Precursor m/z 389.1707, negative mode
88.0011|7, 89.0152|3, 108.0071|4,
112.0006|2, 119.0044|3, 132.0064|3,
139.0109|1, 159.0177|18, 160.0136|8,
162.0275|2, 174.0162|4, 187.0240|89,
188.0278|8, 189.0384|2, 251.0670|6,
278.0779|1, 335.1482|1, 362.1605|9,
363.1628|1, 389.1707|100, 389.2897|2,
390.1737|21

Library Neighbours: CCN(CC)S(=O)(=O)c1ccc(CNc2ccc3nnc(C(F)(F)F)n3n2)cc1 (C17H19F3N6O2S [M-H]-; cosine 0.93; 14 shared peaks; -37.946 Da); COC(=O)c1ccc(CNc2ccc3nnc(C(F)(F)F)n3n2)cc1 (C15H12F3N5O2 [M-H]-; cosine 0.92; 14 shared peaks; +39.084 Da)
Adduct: [M-H]-
Formula: C19H21F3N6
Precursor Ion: C19H20F3N6-
Neutral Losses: CHN (hydrogen cyanide) to 362.1605
Smiles: c1(CNc2ccc3nnc(C(F)(F)F)n3n2)ccc(CN2CCCCC2)cc1
Name: N-({4-[(piperidin-1-yl)methyl]phenyl}methyl)-3-(trifluoromethyl)-[1,2,4]triazolo[4,3-b]pyridazin-6-amine
Instrument: Bruker timsTOF Pro 2
Collision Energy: 20/40/60 eV combined
Ccs: 200.6
